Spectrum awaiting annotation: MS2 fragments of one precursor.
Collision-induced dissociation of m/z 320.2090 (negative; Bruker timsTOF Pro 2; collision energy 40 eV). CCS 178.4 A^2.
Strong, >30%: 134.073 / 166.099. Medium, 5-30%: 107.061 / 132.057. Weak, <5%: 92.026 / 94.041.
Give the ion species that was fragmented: [M-H]-. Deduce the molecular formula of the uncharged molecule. C16H27N5O2. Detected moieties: amide; methoxy; tertiary amine; piperazine; pyrrolidine; imidazole. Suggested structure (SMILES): COC1CC(c2ncc[nH]2)N(CCC(=O)N2CCN(C)CC2)C1.
